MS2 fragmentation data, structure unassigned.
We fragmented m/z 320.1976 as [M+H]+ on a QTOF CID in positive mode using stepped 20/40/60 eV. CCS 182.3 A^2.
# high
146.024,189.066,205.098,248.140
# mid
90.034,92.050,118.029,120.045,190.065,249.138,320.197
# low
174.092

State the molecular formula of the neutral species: C17H25N3O3. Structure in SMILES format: CC(C)NC(=O)Nc1cccc(C(=O)N2CCOCC2(C)C)c1.
